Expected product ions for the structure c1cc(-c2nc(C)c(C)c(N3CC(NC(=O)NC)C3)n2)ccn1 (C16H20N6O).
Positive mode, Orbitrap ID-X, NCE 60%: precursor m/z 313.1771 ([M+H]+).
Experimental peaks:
56.049 Th / 25
58.028 Th / 12
68.049 Th / 11
80.049 Th / 13
105.044 Th / 13
109.076 Th / 9
113.071 Th / 8
143.060 Th / 18
184.087 Th / 18
201.113 Th / 36
211.098 Th / 8
213.113 Th / 100
